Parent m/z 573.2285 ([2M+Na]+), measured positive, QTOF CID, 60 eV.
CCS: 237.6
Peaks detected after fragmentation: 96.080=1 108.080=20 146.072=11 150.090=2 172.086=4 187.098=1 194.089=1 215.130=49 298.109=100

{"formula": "C12H21NO4S", "rdbe": "3", "groups": "amide, sulfone, piperidine", "smiles": "C1(S(=O)(=O)CC(=O)N2CCCCC2)CCOCC1"}
